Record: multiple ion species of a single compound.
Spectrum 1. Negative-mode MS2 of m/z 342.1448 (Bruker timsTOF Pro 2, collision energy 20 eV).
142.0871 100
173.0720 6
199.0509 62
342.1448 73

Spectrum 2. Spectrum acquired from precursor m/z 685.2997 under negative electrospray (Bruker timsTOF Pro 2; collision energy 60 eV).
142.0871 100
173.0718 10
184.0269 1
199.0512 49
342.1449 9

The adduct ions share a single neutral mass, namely 343.1521 from 342.1448 as [M-H]-; 343.1535 from 685.2997 as [2M-H]-.
Neutral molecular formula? C18H21N3O4. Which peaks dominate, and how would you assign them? from the [2M-H]- precursor, 342.1449 C18H20N3O4-; 199.0512 C11H7N2O2-; 173.0718 C10H9N2O-; 142.0871 C7H12NO2-. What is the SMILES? CC1CC(C(=O)O)CN(C(=O)Cc2nn(C)c(=O)c3ccccc23)C1.
